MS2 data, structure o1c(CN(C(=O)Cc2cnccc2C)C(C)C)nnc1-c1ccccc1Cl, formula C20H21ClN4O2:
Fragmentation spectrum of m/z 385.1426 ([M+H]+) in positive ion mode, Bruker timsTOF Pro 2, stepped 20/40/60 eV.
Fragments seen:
#m/z,intensité (%),attribution
385.1439,100,C20H22ClN4O2+
252.0905,9,C12H15ClN3O+
181.0170,32,C8H6ClN2O+
177.0665,4,
138.9954,9,
138.0116,2,
134.0608,94,C8H8NO+
106.0658,56,C7H8N+
79.0550,5,C6H7+
77.0395,7,C6H5+
72.0817,7,C4H10N+
CCS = 194.4
